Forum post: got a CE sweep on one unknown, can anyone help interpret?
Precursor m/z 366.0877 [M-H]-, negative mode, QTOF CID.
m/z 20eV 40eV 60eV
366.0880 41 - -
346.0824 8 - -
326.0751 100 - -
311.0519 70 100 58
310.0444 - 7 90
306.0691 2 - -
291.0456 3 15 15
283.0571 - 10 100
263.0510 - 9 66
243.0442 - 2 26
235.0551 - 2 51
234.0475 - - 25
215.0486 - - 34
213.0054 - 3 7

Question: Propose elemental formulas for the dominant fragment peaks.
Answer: 326.0751 C17H10F2N3O2-; 311.0519 C16H7F2N3O2-; 310.0444 C16H6F2N3O2-; 234.0475 C14H5FN3-
Question: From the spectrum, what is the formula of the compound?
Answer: C17H13F4N3O2
Question: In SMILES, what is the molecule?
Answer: COc1ccc(C(NC(=O)c2ccc3nccn3c2)C(F)(F)F)cc1F
